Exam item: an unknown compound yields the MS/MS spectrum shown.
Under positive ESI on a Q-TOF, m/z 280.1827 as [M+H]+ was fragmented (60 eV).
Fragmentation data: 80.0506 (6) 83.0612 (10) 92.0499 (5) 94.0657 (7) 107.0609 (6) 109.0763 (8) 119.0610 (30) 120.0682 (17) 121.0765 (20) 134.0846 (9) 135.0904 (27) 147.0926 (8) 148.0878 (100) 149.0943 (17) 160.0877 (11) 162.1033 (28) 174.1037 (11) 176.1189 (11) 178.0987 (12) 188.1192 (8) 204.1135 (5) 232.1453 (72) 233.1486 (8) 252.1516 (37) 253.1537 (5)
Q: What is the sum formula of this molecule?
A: C15H22FN3O
Q: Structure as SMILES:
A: Cc1cc(N2CCOC(CCF)C2)nc(C2CCC2)n1
